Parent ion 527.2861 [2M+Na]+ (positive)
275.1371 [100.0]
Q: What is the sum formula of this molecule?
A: C13H20N2O3
Q: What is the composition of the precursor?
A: C26H40N4NaO6+
Q: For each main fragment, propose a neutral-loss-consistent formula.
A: 275.1371 C13H20N2NaO3+
Q: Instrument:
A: Bruker timsTOF Pro 2
Q: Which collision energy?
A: 20 eV
Q: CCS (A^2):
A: 230.2
